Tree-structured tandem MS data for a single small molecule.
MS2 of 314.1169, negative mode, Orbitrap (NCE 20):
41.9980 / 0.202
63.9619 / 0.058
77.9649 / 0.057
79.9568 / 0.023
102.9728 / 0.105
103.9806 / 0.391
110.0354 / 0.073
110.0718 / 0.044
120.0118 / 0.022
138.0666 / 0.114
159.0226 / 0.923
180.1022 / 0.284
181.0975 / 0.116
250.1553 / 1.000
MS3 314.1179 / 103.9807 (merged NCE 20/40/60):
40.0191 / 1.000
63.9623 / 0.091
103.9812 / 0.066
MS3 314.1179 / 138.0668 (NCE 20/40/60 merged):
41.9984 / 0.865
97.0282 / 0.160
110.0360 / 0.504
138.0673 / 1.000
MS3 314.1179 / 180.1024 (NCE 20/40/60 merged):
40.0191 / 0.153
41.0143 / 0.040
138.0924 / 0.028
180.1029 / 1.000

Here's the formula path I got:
C13H20N3O4S-, minus C11H18N2O2 gives C2H2NO2S-
C13H20N3O4S-, minus C3H6N2O2S gives C10H14NO2-
1. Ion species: [M-H]-
2. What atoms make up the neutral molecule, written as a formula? C13H21N3O4S
3. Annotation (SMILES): CC1CCC(O)(c2nc(CS(=O)(=O)NC3CC3)no2)CC1
